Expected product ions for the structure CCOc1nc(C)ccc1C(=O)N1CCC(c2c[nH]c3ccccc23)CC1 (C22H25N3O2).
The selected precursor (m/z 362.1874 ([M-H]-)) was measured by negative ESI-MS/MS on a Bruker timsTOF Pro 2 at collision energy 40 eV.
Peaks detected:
    199.123   1.00 = C13H15N2-
    142.067   0.24 = C10H8N-
    362.190   0.14 = C22H24N3O2-
    142.062   0.13
    108.045   0.05 = C6H6NO-
    116.049   0.04
CCS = 199.7
